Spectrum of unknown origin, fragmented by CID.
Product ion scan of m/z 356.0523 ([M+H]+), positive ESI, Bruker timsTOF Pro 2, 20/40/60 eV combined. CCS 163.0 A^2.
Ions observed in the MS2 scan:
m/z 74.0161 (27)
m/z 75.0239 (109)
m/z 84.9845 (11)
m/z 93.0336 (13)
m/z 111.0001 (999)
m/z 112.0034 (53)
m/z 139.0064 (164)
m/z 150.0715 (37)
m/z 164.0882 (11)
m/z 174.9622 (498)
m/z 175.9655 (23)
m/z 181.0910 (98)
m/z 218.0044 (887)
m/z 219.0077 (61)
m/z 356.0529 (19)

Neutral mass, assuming [M+H]+: 356.0523 - 1.0073 = 355.0450 Da.
Formula: C16H15ClFNO3S, +1.4 ppm, RDBE 9 (one of 130 candidates at 10 ppm).
Fragment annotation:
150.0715 C9H9FN+, loss of C7H7ClO3S
111.0001 C6H4Cl+, loss of C10H12FNO3S
Assigned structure c1ccc(C2COCCN2S(=O)(=O)c2ccccc2Cl)cc1F; molecular formula C16H15ClFNO3S.
